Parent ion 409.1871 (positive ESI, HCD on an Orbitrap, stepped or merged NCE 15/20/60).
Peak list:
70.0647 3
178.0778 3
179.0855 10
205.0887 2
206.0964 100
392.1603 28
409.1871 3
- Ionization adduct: [M+H]+
- Any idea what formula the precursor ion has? C22H25N4O4+
- Main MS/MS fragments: 392.1603 C22H22N3O4+; 206.0964 C15H12N+; 70.0647 C4H8N+
- How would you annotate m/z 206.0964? C15H12N+
- Which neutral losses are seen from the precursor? H3N (ammonia) to 392.1603
- From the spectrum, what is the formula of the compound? C22H24N4O4
- Unsaturation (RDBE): 13
- Structure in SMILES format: NC(=O)NCCCC(NC(=O)Cn1c(-c2ccccc2)cc2ccccc21)C(=O)O
- Chemical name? EiM08-07336
